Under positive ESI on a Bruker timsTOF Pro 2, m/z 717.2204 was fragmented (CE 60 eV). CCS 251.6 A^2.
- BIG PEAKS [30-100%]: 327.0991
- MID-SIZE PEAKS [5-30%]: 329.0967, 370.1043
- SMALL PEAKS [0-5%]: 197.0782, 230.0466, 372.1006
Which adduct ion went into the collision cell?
[2M+Na]+
What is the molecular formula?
C16H18ClN5O2
Rings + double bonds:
10
Which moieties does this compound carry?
amide, urea, benzene ring, pyrrolidine, pyrazole, aryl chloride
Which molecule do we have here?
(2S)-N2-[1-(2-chlorophenyl)-5-methyl-1H-pyrazol-3-yl]pyrrolidine-1,2-dicarboxamide
Structure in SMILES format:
Cc1cc(NC(=O)C2CCCN2C(N)=O)nn1-c1ccccc1Cl
